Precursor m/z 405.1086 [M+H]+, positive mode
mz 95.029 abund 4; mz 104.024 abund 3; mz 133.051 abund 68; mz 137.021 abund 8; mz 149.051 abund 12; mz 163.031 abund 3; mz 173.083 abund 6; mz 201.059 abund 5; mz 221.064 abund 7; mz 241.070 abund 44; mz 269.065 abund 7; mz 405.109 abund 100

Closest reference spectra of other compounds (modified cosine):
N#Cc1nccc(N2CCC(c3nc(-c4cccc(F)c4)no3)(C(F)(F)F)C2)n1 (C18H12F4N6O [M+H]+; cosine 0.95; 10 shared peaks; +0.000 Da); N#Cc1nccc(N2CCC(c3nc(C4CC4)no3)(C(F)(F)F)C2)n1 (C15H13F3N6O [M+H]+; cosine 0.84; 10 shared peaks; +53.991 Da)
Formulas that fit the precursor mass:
C18H12F4N6O (+1.1 ppm), C14H14FN10O2P (-2.4 ppm), C15H14ClFN10O (-2.8 ppm); 206 CHNOPSFCl formulas within 10 ppm
Which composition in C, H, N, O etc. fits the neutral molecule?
C18H12F4N6O
Which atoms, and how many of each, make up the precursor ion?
C18H13F4N6O+
Peak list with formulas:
241.070 C10H8F3N4+, 149.051 C8H6FN2+, 133.051 C6H5N4+
Putative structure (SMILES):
N#Cc1nccc(N2CCC(c3nc(-c4ccc(F)cc4)no3)(C(F)(F)F)C2)n1
Proper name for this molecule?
4-{3-[3-(4-fluorophenyl)-1,2,4-oxadiazol-5-yl]-3-(trifluoromethyl)pyrrolidin-1-yl}pyrimidine-2-carbonitrile
Which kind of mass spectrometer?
Bruker timsTOF Pro 2
Energy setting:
20/40/60 eV combined
CCS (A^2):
195.8
